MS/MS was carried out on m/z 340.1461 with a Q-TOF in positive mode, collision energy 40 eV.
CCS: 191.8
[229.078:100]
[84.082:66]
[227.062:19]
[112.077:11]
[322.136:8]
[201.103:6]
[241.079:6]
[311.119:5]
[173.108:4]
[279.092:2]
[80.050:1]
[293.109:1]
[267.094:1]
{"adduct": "[M+H]+", "neutral_mass": "339.1383", "formula": "C19H18FN3O2", "fragments": "229.078 C13H10FN2O+; 227.062 C13H8FN2O+; 84.082 C5H10N+", "diagnostic_ions": "84.082 = tetrahydropyridinium (piperidine type)", "groups": "amide, secondary amine, benzene ring, piperidine, aryl fluoride", "smiles": "O=C(Nc1ccc2nc(-c3ccc(F)cc3)oc2c1)C1CCCNC1", "name": "N-[2-(4-fluorophenyl)-1,3-benzoxazol-6-yl]piperidine-3-carboxamide"}
